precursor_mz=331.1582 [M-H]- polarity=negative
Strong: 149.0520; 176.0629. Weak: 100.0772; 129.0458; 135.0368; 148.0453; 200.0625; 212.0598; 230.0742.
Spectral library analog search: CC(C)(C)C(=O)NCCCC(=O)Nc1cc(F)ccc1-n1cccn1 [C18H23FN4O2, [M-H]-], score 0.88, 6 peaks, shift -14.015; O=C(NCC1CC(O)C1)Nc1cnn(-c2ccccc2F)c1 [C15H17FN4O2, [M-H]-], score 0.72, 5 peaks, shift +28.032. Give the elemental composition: C17H21FN4O2. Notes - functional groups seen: amide; benzene ring; pyrazole; aryl fluoride. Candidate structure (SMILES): c1cc(F)cc(NC(=O)CCNC(=O)C(C)(C)C)c1-n1cccn1. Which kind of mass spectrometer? Bruker timsTOF Pro 2. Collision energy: 40 eV. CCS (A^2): 179.1.
